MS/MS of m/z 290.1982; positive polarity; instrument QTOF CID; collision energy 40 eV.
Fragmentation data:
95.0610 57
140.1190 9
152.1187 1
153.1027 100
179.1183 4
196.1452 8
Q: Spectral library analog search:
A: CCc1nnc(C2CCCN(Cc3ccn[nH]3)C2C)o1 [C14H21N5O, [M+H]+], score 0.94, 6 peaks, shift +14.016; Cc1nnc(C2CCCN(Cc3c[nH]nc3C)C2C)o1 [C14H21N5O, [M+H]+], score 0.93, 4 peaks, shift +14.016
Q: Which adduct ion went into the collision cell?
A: [M+H]+
Q: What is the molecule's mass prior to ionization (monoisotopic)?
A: 289.1903
Q: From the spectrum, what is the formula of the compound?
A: C15H23N5O
Q: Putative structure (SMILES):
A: [nH]1cc(C)c(CN2CCCC(c3nnc(CC)o3)C2C)n1
